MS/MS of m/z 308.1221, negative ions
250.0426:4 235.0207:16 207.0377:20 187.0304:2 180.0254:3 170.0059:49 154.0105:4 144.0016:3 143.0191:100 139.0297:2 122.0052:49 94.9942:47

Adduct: [M-H]-
Candidate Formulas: C15H17F2N3O2 (+1.6 ppm), C12H24ClN3O2S (+5.2 ppm), C18H16FN3O (+5.3 ppm); 29 CHNOPSFCl formulas within 10 ppm
Formula: C15H17F2N3O2
Fragments: 207.0377 C10H5F2N2O-, 170.0059 C7H2F2NO2-, 154.0105 C7H2F2NO-, 143.0191 C6H3F2NO-, 122.0052 C6HFNO-
Smiles: Cn1cc(C(=O)Nc2cc(F)c(OC(C)(C)C)c(F)c2)cn1
Name: N-[4-(tert-butoxy)-3,5-difluorophenyl]-1-methyl-1H-pyrazole-4-carboxamide
Instrument: Bruker timsTOF Pro 2
Collision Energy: 60 eV
Ccs: 176.5
